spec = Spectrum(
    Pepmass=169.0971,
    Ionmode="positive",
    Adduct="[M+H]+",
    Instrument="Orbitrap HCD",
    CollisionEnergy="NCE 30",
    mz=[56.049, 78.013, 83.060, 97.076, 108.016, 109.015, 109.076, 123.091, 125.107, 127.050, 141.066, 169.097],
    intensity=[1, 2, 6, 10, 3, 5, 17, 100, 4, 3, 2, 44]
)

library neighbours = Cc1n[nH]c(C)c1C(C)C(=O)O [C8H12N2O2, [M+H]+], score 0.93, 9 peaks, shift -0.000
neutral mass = 168.0899
candidate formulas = C8H12N2O2 (-0.3 ppm)
formula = C8H12N2O2
fragments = 125.107 C7H13N2+, 123.091 C7H11N2+, 109.076 C6H9N2+, 97.076 C5H9N2+
smiles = Cc1nn(C)c(C)c1CC(=O)O
